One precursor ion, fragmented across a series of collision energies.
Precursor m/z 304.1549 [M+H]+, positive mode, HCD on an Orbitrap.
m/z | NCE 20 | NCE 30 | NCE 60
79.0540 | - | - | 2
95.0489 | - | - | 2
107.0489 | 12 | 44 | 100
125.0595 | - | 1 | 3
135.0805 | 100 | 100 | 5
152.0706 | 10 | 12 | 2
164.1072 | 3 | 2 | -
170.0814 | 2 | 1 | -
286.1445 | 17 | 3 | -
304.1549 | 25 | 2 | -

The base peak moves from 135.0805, C9H11O+, at the lowest energy to 107.0489, C7H7O+, at the highest.
Proposed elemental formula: C17H21NO4. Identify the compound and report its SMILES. CC(Cc1ccc(O)cc1)NCC(O)c1cc(O)cc(O)c1. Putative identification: fenoterol.
